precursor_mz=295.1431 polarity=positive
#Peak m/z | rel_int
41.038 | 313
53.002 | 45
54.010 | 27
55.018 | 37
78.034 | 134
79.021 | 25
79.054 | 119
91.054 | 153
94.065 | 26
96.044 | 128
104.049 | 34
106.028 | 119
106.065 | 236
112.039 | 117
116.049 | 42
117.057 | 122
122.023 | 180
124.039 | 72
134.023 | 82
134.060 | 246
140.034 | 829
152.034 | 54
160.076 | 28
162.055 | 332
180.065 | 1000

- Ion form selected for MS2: [M+H]+
- What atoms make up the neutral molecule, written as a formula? C18H18N2O2
- Assigned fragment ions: 162.055 C9H8NO2+, 134.060 C8H8NO+, 122.023 C6H4NO2+, 106.065 C7H8N+, 41.038 C3H5+
- Translate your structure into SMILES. CC1CN(C(=O)c2cccn(C3CC3)c2=O)c2ccccc21
- MS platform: Orbitrap ID-X
- Which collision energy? NCE 60
